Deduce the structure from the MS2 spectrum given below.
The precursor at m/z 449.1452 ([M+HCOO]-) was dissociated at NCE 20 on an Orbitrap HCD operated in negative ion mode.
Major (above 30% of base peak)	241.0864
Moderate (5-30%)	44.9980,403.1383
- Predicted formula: C21H24O8
- Metabolite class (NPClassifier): Shikimates and Phenylpropanoids / Stilbenoids
- Functional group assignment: phenol, alcohol, methoxy, glycoside, benzene ring
- Which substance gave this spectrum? Pinostilbenoside
- Connectivity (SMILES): COc1cc(O)cc(C=Cc2ccc(OC3OC(CO)C(O)C(O)C3O)cc2)c1
